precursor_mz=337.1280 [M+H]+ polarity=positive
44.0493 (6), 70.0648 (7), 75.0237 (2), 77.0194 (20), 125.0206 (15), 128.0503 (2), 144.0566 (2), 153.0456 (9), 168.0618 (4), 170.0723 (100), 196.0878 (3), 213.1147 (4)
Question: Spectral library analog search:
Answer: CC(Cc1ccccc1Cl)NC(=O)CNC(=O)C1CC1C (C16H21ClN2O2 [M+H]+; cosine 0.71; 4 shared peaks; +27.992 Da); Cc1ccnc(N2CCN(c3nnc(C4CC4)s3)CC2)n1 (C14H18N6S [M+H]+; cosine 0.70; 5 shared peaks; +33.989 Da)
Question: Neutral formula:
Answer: C13H16F4N4O2
Question: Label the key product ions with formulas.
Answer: 170.0723 C7H9FN3O+; 125.0206 C4H4F3O+; 77.0194 C3H3F2+
Question: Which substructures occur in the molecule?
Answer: amide; piperazine; pyrimidine; trifluoromethyl; aryl fluoride
Question: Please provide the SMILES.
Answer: Cc1nc(N2CCN(C(=O)CCC(F)(F)F)CC2)[nH]c(=O)c1F
Question: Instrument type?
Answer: Orbitrap ID-X
Question: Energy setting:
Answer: NCE 60
